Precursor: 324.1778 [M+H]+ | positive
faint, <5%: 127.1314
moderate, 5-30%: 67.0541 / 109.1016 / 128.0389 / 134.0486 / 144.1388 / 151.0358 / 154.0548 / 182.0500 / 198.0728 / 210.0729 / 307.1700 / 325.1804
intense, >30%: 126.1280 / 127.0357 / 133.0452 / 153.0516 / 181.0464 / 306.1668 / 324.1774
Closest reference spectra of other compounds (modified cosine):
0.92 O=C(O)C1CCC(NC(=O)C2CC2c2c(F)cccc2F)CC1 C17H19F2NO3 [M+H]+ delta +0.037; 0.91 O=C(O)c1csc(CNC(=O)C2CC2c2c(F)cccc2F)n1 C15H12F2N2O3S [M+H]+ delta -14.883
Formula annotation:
C18H23F2NO2
Any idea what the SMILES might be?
O=C(NCC1(CO)CCCCC1)C1CC1c1c(F)cccc1F
Which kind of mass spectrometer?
Bruker timsTOF Pro 2
Which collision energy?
20/40/60 eV combined
CCS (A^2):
177.4
